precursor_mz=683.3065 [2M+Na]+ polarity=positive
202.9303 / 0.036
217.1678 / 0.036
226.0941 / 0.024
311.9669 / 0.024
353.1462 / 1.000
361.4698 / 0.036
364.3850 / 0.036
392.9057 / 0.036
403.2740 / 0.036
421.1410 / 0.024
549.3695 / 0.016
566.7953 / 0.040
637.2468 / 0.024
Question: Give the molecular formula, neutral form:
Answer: C18H22N2O4
Question: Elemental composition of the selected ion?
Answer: C36H44N4NaO8+
Question: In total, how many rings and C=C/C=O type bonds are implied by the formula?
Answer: 9
Question: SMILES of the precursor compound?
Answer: N(CCOc1ccc2ccccc2c1)C(=O)N1CCOC(CO)C1
Question: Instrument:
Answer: Bruker timsTOF Pro 2
Question: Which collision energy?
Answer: 60 eV
Question: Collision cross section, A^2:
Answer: 248.0
